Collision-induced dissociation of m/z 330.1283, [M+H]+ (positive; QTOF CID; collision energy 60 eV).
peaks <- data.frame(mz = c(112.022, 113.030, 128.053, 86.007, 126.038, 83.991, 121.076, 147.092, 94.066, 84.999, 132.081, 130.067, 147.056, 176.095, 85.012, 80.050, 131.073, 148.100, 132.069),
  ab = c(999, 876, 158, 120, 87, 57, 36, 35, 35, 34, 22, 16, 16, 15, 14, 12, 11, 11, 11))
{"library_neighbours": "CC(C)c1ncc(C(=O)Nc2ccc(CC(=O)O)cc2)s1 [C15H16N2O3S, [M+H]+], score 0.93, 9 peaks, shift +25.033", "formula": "C17H19N3O2S", "fragments": "128.053 C6H10NS+, 126.038 C6H8NS+, 113.030 C5H7NS+, 112.022 C5H6NS+, 86.007 C3H4NS+", "groups": "amide; lactam; benzene ring; thiazole", "smiles": "c1(NC(=O)c2cnc(C(C)C)s2)ccc2c(c1)CCCC(=O)N2"}
